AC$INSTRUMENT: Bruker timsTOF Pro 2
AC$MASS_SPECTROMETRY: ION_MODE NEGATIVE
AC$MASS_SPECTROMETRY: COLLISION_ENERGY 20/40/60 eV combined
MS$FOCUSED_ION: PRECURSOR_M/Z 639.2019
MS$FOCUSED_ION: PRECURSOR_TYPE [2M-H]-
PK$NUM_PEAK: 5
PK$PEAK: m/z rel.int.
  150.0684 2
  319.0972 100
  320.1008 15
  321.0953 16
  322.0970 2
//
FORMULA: C15H17ClN4O2
RDBE: 9
SMILES: Cc1ccc(C(=O)N2CCC(c3nc(=O)[nH][nH]3)CC2)c(Cl)c1
